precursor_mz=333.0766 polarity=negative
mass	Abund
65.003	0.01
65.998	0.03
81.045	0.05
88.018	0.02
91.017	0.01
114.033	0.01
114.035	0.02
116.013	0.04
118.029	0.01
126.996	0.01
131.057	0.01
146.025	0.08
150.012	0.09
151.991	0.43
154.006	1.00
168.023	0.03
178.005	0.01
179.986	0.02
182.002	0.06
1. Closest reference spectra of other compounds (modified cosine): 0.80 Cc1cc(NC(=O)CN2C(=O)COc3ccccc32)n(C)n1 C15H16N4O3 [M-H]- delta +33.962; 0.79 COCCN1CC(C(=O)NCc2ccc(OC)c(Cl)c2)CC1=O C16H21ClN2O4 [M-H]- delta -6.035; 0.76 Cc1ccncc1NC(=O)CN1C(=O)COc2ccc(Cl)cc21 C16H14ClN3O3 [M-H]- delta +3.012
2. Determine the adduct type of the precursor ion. [M-H]-
3. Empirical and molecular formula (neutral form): C15H15ClN4O3
4. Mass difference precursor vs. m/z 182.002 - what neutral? C7H9N3O
5. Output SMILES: c1cnn(C)c1CNC(=O)CN1C(=O)COc2ccc(Cl)cc21
6. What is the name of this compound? 2-(6-chloro-3-oxo-3,4-dihydro-2H-1,4-benzoxazin-4-yl)-N-[(1-methyl-1H-pyrazol-5-yl)methyl]acetamide
7. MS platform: Bruker timsTOF Pro 2
8. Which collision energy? 60 eV
9. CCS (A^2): 172.7
